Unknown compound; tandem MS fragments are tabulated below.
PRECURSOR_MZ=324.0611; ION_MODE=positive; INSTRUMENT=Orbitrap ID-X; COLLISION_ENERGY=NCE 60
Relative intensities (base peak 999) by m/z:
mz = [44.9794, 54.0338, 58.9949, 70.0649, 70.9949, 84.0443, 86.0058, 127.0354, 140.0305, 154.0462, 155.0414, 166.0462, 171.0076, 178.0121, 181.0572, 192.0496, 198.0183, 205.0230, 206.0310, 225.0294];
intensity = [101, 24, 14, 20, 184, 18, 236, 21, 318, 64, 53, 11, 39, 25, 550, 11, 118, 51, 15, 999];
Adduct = [M+H]+
Precursor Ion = C14H12F2N3O2S+
Formula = C14H11F2N3O2S
Rdbe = 10
Smiles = O=C1CCC(=O)N1Cc1csc(Nc2c(F)cccc2F)n1
